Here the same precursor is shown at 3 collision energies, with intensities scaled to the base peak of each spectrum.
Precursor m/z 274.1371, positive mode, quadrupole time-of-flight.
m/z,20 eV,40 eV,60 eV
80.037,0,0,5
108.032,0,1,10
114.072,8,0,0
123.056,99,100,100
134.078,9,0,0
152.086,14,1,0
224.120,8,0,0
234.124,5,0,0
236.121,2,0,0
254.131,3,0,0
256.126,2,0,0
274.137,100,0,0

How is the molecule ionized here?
[M+H]+
What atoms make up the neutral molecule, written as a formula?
C12H17F2N3O2
Give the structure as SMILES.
CCc1cc(C(=O)N2CCC(F)(F)C(CO)C2)[nH]n1
What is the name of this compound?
[1-(3-ethyl-1H-pyrazole-5-carbonyl)-4,4-difluoropiperidin-3-yl]methanol
